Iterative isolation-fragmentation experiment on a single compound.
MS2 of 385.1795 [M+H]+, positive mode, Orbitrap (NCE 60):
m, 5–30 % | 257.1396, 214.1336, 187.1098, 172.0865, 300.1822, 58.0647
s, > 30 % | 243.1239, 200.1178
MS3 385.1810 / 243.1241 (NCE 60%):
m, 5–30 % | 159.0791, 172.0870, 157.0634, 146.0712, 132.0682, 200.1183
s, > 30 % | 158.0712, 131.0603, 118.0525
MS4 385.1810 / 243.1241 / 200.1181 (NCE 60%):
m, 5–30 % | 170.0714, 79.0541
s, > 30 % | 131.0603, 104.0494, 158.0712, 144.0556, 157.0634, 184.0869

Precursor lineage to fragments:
C19H25N6OS+, minus C6H10N2S gives C13H15N4O+, minus CHNO gives C12H14N3+
- Formula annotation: C19H24N6OS
- Give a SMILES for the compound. CN1CC(c2ccnc(N3CCCC3)n2)C2(C1)CN(C(=O)c1nccs1)C2
